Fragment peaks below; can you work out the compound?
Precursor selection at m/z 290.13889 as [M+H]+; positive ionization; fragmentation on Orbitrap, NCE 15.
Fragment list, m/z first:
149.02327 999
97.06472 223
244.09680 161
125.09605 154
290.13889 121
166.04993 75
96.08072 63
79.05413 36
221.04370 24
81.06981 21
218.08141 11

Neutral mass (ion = [M+H]+): 290.13889 - 1.0073 = 289.1316 Da.
Tolerance 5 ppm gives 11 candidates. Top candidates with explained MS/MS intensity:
C16H19NO4 +0.7 ppm, 99%
C14H21F2NOS +1.5 ppm, 99%
C9H19N7O2S -1.7 ppm, 29%
C11H20ClN5O2 +3.7 ppm, 38%
C10H20N5O3P +4.3 ppm, 42%
Candidate C16H19NO4 preferred (+0.7 ppm, RDBE 8); candidates such as C14H21F2NOS achieve the same coverage only with more heteroatom kinds.
Observed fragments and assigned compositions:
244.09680 C14H14NO3+, loss of ethanol (C2H6O)
166.04993 C8H8NO3+, loss of C8H12O
149.02327 C8H5O3+, loss of C8H15NO
125.09605 C8H13O+, loss of C8H7NO3
97.06472 C6H9O+, loss of C10H11NO3
Substructures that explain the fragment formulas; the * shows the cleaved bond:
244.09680 *C1CC2(C1)CC2NC(=O)c1cccc(C(=O)O)c1
166.04993 *NC(=O)c1cccc(C(=O)O)c1
149.02327 *C(=O)c1cccc(C(=O)O)c1
125.09605 *C1CC12CC(OCC)C2
Assigned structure CCOC1CC2(C1)CC2NC(=O)c1cccc(C(=O)O)c1; molecular formula C16H19NO4.
